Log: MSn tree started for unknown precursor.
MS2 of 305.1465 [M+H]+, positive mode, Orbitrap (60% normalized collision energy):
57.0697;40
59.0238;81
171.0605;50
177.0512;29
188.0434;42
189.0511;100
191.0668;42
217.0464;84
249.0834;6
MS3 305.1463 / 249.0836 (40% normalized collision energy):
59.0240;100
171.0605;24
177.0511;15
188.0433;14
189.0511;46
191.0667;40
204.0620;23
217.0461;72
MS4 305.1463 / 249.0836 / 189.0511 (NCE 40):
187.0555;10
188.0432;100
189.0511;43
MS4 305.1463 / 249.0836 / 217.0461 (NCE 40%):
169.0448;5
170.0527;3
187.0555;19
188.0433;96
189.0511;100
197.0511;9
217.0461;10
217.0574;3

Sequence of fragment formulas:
C17H19F2N2O+, minus C4H8 gives C13H11F2N2O+, minus CH4N2O gives C12H7F2+
C17H19F2N2O+, minus C4H8 gives C13H11F2N2O+, minus H4N2 gives C13H7F2O+
What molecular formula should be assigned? C17H18F2N2O
Identify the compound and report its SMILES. CCCCNNC(=O)c1ccc(-c2cccc(F)c2F)cc1
